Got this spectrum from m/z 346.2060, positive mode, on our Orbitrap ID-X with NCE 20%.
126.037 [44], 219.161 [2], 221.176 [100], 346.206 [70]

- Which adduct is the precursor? [M+H]+
- Formula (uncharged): C18H27N5S
- Structure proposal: Cc1nc(C)c(CN2CCN(c3ccc(C(C)(C)C)nn3)CC2)s1
